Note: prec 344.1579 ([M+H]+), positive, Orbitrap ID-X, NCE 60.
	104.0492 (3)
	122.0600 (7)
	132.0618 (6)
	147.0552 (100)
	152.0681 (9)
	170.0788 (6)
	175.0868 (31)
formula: C16H20F3N3O2
precursor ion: C16H21F3N3O2+
smiles: O=C(Nc1ccc(C2CCC2)cn1)N1CCC(O)(C(F)(F)F)CC1
name: N-(5-cyclobutylpyridin-2-yl)-4-hydroxy-4-(trifluoromethyl)piperidine-1-carboxamide
